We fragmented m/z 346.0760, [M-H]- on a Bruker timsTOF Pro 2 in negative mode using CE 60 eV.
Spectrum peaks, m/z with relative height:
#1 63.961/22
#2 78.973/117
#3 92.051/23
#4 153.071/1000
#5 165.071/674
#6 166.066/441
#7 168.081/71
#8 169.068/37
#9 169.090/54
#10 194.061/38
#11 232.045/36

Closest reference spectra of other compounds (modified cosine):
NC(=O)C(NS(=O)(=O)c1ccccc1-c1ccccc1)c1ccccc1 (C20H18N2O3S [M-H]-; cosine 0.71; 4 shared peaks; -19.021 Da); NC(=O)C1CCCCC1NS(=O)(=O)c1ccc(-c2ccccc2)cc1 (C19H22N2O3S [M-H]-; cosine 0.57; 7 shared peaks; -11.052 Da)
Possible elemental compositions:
C17H17NO5S (+1.5 ppm), C10H14F5N5OS (-1.9 ppm), C16H18N3O2PS (-7.1 ppm); 87 CHNOPSFCl formulas within 10 ppm
What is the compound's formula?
C17H17NO5S
Fragmentation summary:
232.045 C12H10NO2S-, 153.071 C12H9-, 78.973 HNO2S-
What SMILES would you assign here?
O=C(O)C1(NS(=O)(=O)c2ccccc2-c2ccccc2)CCOC1
Q: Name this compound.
3-{[1,1'-biphenyl]-2-sulfonamido}oxolane-3-carboxylic acid
